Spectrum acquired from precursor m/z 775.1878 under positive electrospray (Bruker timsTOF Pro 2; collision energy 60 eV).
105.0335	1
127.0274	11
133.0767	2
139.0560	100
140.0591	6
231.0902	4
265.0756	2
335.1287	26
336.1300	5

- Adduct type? [2M+Na]+
- Candidate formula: C17H17FN4O3S
- What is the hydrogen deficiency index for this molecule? 11
- Proposed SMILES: CCn1c(-c2ccccn2)nnc1S(=O)(=O)Cc1ccc(OC)c(F)c1
- Common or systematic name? 2-{4-ethyl-5-[(3-fluoro-4-methoxyphenyl)methanesulfonyl]-4H-1,2,4-triazol-3-yl}pyridine
